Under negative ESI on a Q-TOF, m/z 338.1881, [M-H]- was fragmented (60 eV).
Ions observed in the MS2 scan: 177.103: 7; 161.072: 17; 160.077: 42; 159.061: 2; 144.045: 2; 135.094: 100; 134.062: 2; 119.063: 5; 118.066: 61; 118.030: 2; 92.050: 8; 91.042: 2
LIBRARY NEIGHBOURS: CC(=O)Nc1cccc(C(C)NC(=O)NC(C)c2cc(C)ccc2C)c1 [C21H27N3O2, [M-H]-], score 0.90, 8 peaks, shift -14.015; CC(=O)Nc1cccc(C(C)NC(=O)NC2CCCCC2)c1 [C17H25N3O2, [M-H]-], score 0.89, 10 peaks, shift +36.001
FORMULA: C20H25N3O2
PRECURSOR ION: C20H24N3O2-
SMILES: c1cc(NC(C)=O)cc(C(C)NC(=O)NC(C)c2ccc(C)cc2)c1
